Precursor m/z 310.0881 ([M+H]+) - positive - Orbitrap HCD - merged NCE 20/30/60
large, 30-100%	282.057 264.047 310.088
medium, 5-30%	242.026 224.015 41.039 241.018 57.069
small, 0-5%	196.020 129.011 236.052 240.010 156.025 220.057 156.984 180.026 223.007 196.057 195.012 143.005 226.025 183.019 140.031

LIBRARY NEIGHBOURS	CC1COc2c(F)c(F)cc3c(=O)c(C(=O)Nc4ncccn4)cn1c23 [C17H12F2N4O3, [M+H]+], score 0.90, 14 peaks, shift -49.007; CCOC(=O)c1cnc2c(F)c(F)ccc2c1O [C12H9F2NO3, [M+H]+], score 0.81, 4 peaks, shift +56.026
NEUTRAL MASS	309.0813
CANDIDATE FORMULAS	C15H13F2NO4 (-1.4 ppm), C14H11N7S (+3.8 ppm), C10H16F5NO2S (-4.4 ppm); 27 CHNOPSFCl formulas within 5 ppm
FORMULA	C15H13F2NO4
FRAGMENTS	282.057 C13H10F2NO4+; 264.047 C13H8F2NO3+; 224.015 C10H4F2NO3+
GROUPS	ester, benzene ring, pyridine, aryl fluoride
SMILES	CCOC(=O)c1cn2c3c(c(F)c(F)cc3c1=O)OCC2C
